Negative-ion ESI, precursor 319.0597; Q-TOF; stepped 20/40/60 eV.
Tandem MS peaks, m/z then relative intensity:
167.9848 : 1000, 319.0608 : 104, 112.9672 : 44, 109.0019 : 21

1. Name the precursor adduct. [M-H]-
2. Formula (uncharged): C10H11F3N6OS
3. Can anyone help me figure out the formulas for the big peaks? 167.9848 C3HF3N3S-
4. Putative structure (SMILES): O=C(Nc1cnn(CCC)c1)Nc1nnc(C(F)(F)F)s1
5. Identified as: 3-(1-propyl-1H-pyrazol-4-yl)-1-[5-(trifluoromethyl)-1,3,4-thiadiazol-2-yl]urea
